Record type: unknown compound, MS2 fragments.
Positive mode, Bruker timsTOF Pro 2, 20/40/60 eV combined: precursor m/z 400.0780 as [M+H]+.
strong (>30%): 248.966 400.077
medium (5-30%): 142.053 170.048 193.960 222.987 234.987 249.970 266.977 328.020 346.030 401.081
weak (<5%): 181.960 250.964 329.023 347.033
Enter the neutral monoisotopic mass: 399.0695. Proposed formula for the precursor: C18H19BrN5O+. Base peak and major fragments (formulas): 346.030 C14H13BrN5O+; 328.020 C14H11BrN5+; 248.966 C10H6BrN2O+; 222.987 C9H8BrN2+; 170.048 C8H4N5+; 142.053 C9H6N2+. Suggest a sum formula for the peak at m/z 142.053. C9H6N2+. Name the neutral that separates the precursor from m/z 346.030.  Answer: C4H6. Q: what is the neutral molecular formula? C18H18BrN5O. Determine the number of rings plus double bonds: 12. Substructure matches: amide, benzene ring, imidazole, pyrazole, aryl bromide. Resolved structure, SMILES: Cc1cnn(CC2CC2)c1NC(=O)c1cn(-c2ccc(Br)cc2)cn1. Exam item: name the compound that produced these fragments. 1-(4-bromophenyl)-N-[1-(cyclopropylmethyl)-4-methyl-1H-pyrazol-5-yl]-1H-imidazole-4-carboxamide.
